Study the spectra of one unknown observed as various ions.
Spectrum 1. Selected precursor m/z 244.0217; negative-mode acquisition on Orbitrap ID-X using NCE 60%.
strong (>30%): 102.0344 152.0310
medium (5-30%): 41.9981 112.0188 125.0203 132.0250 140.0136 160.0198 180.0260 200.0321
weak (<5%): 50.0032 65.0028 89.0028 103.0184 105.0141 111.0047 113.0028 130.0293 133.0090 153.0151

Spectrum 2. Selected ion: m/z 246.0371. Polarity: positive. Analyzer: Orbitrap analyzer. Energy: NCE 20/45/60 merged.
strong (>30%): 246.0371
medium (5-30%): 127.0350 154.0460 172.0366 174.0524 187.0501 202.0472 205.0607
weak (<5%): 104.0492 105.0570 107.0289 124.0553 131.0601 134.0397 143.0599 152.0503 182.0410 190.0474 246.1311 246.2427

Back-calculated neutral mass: 245.0290 from 244.0217 as [M-H]-, 245.0298 from 246.0371 as [M+H]+.
formula	C10H6F3NO3
fragments	from the [M-H]- precursor, 200.0321 C9H5F3NO-; 160.0198 C9H3FNO-; 152.0310 C8H4F2N-; 112.0188 C8H2N-; 102.0344 C7H4N-
smiles	c12nc(C)cc(C(F)(F)F)c1cc(C(=O)O)o2
